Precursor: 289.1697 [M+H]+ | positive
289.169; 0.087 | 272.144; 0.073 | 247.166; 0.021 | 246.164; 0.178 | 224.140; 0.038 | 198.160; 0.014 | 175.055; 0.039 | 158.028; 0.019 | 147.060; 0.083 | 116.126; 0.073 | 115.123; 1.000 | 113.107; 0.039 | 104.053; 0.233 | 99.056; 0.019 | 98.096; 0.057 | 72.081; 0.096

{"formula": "C12H24N4O2S", "precursor_ion": "C12H25N4O2S+", "smiles": "CSCCC(NC(N)=O)C(=O)N1CCN(C)CC1C", "instrument": "Bruker timsTOF Pro 2", "collision_energy": "20/40/60 eV combined", "ccs": "163.8"}
